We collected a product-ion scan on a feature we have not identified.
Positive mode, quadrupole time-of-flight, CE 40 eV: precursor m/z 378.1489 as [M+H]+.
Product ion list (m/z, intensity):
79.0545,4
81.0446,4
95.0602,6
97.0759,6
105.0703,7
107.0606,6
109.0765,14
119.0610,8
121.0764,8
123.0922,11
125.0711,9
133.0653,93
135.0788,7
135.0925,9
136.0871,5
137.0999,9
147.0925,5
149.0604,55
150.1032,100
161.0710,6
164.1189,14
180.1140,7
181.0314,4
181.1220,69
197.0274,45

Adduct [M+H]+ -> M = 378.1489 - 1.0073 = 377.1416 Da
Taking C18H23N3O4S from the 99 candidates at 10 ppm (+1.8 ppm error, RDBE 9).
So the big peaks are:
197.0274 C9H9O3S+, loss of C9H15N3O
164.1189 C9H14N3+, loss of C9H10O4S
150.1032 C8H12N3+, loss of C10H12O4S
135.0925 C8H11N2+, loss of C10H13NO4S
133.0653 C9H9O+, loss of C9H15N3O3S
125.0711 C6H9N2O+, loss of C12H15NO3S
123.0922 C7H11N2+, loss of C11H13NO4S
119.0610 C7H7N2+, loss of C11H17NO4S
109.0765 C6H9N2+, loss of C12H15NO4S
The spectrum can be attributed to 2-(1-ethyl-1H-pyrazol-4-yl)-4-[(2-methyl-2,3-dihydro-1-benzofuran-5-yl)sulfonyl]morpholine, C18H23N3O4S, C1(C)Cc2cc(S(=O)(=O)N3CCOC(c4cnn(CC)c4)C3)ccc2O1.
